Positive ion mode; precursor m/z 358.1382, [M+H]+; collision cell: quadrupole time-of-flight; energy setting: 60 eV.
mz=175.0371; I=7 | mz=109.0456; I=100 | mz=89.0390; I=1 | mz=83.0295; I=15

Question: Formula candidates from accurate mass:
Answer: C16H18F3N3O3 (+2.5 ppm), C18H25ClFNOS (-5.6 ppm), C9H24ClN9S2 (+6.9 ppm); 76 CHNOPSFCl formulas within 10 ppm
Question: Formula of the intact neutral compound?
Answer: C16H18F3N3O3
Question: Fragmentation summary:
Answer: 175.0371 C8H6F3O+
Question: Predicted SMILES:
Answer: CCC(NCc1ccccc1OC(F)(F)F)C(=O)Nc1cc(C)on1
